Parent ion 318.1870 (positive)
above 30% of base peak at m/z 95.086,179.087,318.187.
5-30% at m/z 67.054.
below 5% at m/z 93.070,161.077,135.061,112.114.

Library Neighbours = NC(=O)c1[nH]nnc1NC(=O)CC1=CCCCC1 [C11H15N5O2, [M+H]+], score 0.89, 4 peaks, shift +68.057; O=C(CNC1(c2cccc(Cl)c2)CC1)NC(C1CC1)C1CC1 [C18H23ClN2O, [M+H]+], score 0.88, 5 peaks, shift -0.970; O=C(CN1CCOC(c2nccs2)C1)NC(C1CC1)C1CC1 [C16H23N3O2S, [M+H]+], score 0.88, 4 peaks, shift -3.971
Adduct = [M+H]+
Neutral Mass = 317.1791
Candidate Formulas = C14H27F4NS (-1.0 ppm), C19H24FNO2 (+1.9 ppm), C14H25ClFN5 (+4.6 ppm); 19 CHNOPSFCl formulas within 10 ppm
Formula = C19H24FNO2
Groups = amide; benzene ring; aryl fluoride
Smiles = O=C(NC(C1CC1)C1CC1)C1(c2cccc(F)c2)CCOCC1
Instrument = Bruker timsTOF Pro 2
Collision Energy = 20 eV
Ccs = 169.2
